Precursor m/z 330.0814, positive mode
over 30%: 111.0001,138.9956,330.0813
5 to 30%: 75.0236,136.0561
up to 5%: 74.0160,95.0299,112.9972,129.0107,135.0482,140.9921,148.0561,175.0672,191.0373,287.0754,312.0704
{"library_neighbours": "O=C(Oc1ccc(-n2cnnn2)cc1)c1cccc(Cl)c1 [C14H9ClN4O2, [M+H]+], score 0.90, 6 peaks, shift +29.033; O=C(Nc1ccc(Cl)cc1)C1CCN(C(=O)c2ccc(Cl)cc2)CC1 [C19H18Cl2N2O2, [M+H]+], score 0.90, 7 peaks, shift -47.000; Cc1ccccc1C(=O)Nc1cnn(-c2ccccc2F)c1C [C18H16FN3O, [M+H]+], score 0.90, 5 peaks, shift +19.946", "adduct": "[M+H]+", "formula": "C17H13ClFN3O", "smiles": "Cc1c(NC(=O)c2cccc(Cl)c2)cnn1-c1ccccc1F", "instrument": "Bruker timsTOF Pro 2", "collision_energy": "stepped 20/40/60 eV", "ccs": "181.2"}
